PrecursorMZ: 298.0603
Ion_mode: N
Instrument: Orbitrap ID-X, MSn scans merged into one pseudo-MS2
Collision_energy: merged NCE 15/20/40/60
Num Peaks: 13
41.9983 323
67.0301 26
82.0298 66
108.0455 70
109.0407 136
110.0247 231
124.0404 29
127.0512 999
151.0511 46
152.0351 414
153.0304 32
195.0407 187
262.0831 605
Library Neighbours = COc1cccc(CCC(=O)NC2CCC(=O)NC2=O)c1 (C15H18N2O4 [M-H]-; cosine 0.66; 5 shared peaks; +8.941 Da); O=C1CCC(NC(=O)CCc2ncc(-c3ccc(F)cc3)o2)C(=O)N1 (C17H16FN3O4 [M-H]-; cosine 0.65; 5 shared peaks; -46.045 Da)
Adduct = [M+Cl]-
Formula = C12H13N3O4
Precursor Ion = C12H13ClN3O4-
Fragments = 262.0831 C12H12N3O4-, 151.0511 C7H7N2O2-, 127.0512 C5H7N2O2-, 110.0247 C5H4NO2-, 109.0407 C5H5N2O-, 108.0455 C6H6NO-, 82.0298 C4H4NO-, 41.9983 CNO-
Groups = amide; imide
Smiles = O=C1CCC(NC(=O)c2conc2C2CC2)C(=O)N1
